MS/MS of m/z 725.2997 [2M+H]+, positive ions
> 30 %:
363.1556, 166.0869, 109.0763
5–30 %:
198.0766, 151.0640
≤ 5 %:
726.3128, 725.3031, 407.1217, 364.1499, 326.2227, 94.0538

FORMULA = C18H22N2O6
FRAGMENTS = 363.1556 C18H23N2O6+, 198.0766 C9H12NO4+, 166.0869 C9H12NO2+, 109.0763 C6H9N2+, 94.0538 C5H6N2+
SMILES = COc1ccc(N2CC(C(=O)N3CCCC3C(=O)O)CC2=O)c(OC)c1
INSTRUMENT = Bruker timsTOF Pro 2
COLLISION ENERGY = 20/40/60 eV combined
CCS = 259.4
